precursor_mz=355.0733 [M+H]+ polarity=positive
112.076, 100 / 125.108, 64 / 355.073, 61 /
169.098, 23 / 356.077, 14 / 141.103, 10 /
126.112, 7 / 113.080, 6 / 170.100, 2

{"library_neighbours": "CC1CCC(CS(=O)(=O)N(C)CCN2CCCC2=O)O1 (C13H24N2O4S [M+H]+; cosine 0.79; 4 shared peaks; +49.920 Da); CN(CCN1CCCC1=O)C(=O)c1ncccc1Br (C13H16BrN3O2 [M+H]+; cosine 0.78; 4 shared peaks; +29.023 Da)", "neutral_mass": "354.0650", "formula": "C15H16Cl2N4O2", "fragments": "141.103 C7H13N2O+; 125.108 C7H13N2+; 112.076 C6H10NO+", "groups": "lactam; benzene ring; aryl chloride", "smiles": "CN(CCN1CCCC1=O)c1nc(-c2cc(Cl)cc(Cl)c2)no1", "instrument": "Bruker timsTOF Pro 2", "collision_energy": "20 eV", "ccs": "178.9"}
